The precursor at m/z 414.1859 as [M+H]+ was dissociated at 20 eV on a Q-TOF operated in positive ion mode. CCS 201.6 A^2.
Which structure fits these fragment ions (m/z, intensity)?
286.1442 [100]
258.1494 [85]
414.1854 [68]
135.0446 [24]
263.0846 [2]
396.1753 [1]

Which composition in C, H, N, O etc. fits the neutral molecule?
C22H27N3O3S
Deduced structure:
COc1ccccc1C(=O)N1C(C(=O)Nc2nc(C)c(C)s2)CC2CCCCC21
